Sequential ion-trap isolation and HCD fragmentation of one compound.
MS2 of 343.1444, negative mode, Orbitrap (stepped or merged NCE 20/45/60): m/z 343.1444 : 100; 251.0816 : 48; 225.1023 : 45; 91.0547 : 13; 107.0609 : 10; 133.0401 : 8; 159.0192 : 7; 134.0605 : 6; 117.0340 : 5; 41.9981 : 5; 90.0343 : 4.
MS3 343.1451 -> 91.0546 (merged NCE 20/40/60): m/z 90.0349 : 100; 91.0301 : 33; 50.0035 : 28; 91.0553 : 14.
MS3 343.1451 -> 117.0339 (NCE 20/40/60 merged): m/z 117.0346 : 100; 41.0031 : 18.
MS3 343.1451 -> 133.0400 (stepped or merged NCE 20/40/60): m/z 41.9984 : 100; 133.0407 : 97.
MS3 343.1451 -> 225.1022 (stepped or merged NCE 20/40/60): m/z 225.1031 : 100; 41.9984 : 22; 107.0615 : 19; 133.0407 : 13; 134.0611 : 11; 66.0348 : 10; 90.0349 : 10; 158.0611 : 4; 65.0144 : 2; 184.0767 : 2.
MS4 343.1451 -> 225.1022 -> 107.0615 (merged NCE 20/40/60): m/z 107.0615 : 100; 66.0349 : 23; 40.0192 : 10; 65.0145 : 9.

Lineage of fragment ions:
C22H19N2O2- -(C15H12N2O2)-> C7H7-
C22H19N2O2- -(C14H14N2O)-> C8H5O-
C22H19N2O2- -(C15H14O)-> C7H5N2O-
C22H19N2O2- -(C8H6O)-> C14H13N2O- -(C8H6O)-> C6H7N2-
1. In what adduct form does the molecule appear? [M-H]-
2. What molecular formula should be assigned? C22H20N2O2
3. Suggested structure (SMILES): Cc1ccc(NC(=O)c2cccc(NC(=O)Cc3ccccc3)c2)cc1
